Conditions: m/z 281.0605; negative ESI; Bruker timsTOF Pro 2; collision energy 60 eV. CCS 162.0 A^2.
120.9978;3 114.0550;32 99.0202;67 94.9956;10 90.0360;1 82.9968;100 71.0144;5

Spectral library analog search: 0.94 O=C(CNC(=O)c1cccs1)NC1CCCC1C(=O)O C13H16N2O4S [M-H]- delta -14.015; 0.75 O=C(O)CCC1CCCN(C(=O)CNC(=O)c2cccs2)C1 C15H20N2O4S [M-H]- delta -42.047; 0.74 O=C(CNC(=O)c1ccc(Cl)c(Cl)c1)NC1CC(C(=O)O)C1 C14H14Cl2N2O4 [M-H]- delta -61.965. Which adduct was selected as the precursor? [M-H]-. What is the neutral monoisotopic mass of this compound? 282.0674. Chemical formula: C12H14N2O4S. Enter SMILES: O=C(CNC(=O)c1cccs1)NC1CC(C(=O)O)C1.
